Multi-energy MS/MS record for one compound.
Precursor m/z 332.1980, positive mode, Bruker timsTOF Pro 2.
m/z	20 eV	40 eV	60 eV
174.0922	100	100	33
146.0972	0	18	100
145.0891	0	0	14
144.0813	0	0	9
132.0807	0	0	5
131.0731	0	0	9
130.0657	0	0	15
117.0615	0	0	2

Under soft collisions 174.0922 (C11H12NO+) leads; under hard collisions 146.0972 (C10H12N+) leads.
Precursor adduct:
[M+H]+
Major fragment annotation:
174.0922 C11H12NO+, 146.0972 C10H12N+, 145.0891 C10H11N+, 130.0657 C9H8N+
Write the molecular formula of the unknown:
C18H25N3O3
Which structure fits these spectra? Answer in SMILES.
COCC1(C(N)=O)CCCN1Cc1ccc2c(c1)CCC(=O)N2C
